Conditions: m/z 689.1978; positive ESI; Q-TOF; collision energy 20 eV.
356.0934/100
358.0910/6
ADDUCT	[2M+Na]+
NEUTRAL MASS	333.1035
FORMULA	C17H19NO4S
